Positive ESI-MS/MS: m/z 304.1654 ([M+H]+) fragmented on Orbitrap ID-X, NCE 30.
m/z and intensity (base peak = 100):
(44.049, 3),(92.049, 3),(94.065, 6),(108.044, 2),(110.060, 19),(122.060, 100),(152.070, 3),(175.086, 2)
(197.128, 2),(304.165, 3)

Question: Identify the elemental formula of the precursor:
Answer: C16H22N3O3+
Question: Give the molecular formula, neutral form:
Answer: C16H21N3O3
Question: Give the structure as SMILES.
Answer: O(C)c1ncccc1CN(C)C(=O)CCc1c(C)noc1C
Question: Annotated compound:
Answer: 3-(3,5-DIMETHYL-1,2-OXAZOL-4-YL)-N-[(2-METHOXYPYRIDIN-3-YL)METHYL]-N-METHYLPROPANAMIDE
